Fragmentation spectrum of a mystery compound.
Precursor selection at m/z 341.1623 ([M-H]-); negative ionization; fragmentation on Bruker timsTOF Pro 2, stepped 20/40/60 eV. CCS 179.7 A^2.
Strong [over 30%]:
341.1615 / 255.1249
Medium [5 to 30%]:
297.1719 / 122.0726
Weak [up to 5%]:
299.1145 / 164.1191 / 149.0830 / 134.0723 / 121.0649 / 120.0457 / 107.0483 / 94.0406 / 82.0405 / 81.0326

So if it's [M-H]-, the molecule itself is 341.1623 + 1.0073 = 342.1696 Da.
formula_candidates=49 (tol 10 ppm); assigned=C18H22N4O3; error=+1.1 ppm; rdbe=10
Subformula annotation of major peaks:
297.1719 C17H21N4O-, loss of carbon dioxide (CO2)
255.1249 C14H15N4O-, loss of C4H6O2
122.0726 C6H8N3-, loss of C12H13NO3
120.0457 C7H6NO-, loss of C11H15N3O2
107.0483 C7H7O-, loss of C11H14N4O2
The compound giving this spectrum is 3-{3-[4-(propan-2-yl)-4H-1,2,4-triazol-3-yl]piperidine-1-carbonyl}benzoic acid, C18H22N4O3, SMILES CC(C)n1cnnc1C1CCCN(C(=O)c2cccc(C(=O)O)c2)C1.
